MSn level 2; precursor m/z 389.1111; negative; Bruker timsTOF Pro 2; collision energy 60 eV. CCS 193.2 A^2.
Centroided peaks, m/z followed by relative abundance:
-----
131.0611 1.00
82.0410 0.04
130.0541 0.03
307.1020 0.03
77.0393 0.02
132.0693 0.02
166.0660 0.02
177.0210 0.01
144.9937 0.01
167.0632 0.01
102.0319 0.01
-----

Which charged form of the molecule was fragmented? [M-H]-
Exact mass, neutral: 390.1184
To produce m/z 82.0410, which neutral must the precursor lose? C15H17NO2S2
Formula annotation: C18H22N4O2S2
What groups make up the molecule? sulfone, benzene ring, thiazole
Structure, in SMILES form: Cc1nnc(S(=O)(=O)Cc2csc(C(C)(C)C)n2)n1Cc1ccccc1
